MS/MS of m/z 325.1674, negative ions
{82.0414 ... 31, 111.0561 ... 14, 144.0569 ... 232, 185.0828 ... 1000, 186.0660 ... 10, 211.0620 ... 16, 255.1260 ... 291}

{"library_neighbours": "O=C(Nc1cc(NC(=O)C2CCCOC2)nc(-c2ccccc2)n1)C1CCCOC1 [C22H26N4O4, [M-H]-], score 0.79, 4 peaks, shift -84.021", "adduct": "[M-H]-", "candidate_formulas": "C9H24FN8O2P (+0.9 ppm), C18H22N4O2 (+1.2 ppm), C15H23FN4O3 (-2.3 ppm), C11H27N4O5P (+8.5 ppm); 34 CHNOPSFCl formulas within 10 ppm", "formula": "C18H22N4O2", "precursor_ion": "C18H21N4O2-", "fragments": "255.1260 C14H15N4O-, 185.0828 C10H9N4-, 144.0569 C8H6N3-", "rdbe": "10", "smiles": "CCCC(=O)Nc1cc(NC(=O)CCC)nc(-c2ccccc2)n1", "name": "N-(6-butanamido-2-phenylpyrimidin-4-yl)butanamide", "instrument": "Bruker timsTOF Pro 2", "collision_energy": "40 eV", "ccs": "187.7"}
